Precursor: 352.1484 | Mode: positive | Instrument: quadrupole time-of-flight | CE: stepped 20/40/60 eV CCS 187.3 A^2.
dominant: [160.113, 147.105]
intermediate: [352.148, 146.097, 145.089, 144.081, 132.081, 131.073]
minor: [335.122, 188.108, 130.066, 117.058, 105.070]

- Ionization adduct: [M+H]+
- Formula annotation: C20H21N3OS
- SMILES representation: Cc1ccc2c(c1)CCCN2CC(=O)Nc1sc2c(c1C#N)CCC2
